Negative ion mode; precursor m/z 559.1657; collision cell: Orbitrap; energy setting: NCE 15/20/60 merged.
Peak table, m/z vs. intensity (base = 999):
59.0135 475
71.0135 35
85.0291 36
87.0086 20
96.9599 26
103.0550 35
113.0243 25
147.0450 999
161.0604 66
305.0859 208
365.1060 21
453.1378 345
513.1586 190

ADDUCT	[M+HCOO]-
NEUTRAL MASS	514.1686
PRECURSOR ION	C24H31O15-
DIAGNOSTIC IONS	113.0243 = hexuronic-acid or hexose ring fragment; 59.0135 = acetate or sugar cross-ring ion
FORMULA	C23H30O13
GROUPS	ester; alcohol; glycoside; benzene ring
SMILES	CC(=O)OC1C(CO)OC(CO)(OC2OC(COC(=O)C=Cc3ccccc3)C(O)C(O)C2O)C1O
